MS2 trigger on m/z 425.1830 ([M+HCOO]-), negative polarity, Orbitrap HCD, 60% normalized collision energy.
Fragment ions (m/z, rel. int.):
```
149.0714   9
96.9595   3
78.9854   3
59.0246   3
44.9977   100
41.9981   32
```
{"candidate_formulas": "C21H24N4O3 (-0.1 ppm), C14H29F4N2O3P (-1.0 ppm), C18H28ClF3N2O (+1.5 ppm), C15H25N8O2P (+2.6 ppm), C11H25FN10O2S (-4.9 ppm); 35 CHNOPSFCl formulas within 5 ppm", "formula": "C21H24N4O3", "diagnostic_ions": "41.9981 = cyanate", "smiles": "NC(=O)NCc1ccc(C(=O)NCC2CC(=O)N(Cc3ccccc3)C2)cc1"}
